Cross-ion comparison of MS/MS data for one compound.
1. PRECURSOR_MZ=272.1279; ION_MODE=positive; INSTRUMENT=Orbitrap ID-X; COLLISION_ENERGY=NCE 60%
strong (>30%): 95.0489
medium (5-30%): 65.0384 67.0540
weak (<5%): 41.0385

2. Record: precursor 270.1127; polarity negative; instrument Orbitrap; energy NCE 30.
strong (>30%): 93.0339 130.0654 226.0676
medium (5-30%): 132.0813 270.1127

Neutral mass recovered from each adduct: 271.1206 from 272.1279 as [M+H]+; 271.1200 from 270.1127 as [M-H]-.
Formula: C16H17NO3
Fragments: from the [M-H]- precursor, 132.0813 C9H10N-; 130.0654 C9H8N-; 93.0339 C6H5O-
Smiles: Cc1ccoc1CN1CCc2c(cccc2C(=O)O)C1
